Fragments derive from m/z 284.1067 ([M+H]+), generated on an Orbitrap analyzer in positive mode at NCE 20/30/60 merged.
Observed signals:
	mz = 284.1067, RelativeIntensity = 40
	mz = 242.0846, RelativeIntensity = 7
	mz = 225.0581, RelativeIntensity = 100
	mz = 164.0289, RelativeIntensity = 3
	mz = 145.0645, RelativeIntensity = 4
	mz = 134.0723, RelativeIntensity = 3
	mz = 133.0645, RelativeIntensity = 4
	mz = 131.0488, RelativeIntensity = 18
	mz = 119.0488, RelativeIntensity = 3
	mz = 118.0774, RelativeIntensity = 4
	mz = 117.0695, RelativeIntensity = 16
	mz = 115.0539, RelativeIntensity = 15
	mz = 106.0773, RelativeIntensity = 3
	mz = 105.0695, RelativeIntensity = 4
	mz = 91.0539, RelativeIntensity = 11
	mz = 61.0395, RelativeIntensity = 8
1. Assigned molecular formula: C12H17N3O3S
2. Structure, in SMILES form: CC(C)c1ccc(C(=O)N=C(N)N)cc1S(C)(=O)=O
